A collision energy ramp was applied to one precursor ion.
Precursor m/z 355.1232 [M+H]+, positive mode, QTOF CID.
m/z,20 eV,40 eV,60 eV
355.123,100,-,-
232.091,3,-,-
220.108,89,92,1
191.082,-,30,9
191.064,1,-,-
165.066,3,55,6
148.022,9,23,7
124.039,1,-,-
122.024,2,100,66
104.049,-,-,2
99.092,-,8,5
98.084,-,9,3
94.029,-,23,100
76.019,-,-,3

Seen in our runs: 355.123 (C18H19N4O2S+) tops the low-energy scan, 94.029 (C5H4NO+) tops the high-energy scan.
fragments	220.108 C11H14N3O2+; 191.082 C10H11N2O2+; 165.066 C8H9N2O2+; 148.022 C8H6NS+; 122.024 C6H4NO2+; 94.029 C5H4NO+
formula	C18H18N4O2S
name	5-{4-[(1,3-benzothiazol-2-yl)methyl]piperazine-1-carbonyl}pyridin-3-ol
smiles	O=C(c1cncc(O)c1)N1CCN(Cc2nc3ccccc3s2)CC1
